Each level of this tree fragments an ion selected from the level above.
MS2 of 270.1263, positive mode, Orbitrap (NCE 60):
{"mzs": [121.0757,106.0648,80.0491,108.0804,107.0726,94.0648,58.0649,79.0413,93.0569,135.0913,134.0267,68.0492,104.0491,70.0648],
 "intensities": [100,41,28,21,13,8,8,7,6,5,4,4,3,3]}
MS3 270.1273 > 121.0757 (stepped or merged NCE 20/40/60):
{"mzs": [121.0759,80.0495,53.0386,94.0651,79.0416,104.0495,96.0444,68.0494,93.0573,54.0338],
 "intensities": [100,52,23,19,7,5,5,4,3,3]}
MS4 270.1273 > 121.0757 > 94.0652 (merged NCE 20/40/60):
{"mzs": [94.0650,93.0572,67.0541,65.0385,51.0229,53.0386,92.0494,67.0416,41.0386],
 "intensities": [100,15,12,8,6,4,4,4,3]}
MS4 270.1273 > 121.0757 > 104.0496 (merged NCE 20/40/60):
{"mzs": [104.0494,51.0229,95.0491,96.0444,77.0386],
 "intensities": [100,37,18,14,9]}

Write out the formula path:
C12H20N3O2S+ -(C5H11NO2S)-> C7H9N2+ -(CHN)-> C6H8N+
C12H20N3O2S+ -(C5H11NO2S)-> C7H9N2+ -(H3N)-> C7H6N+
{"adduct": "[M+H]+", "formula": "C12H19N3O2S", "smiles": "O=S(=O)(N1CCCC1)N(C)C(C)c1cccnc1"}
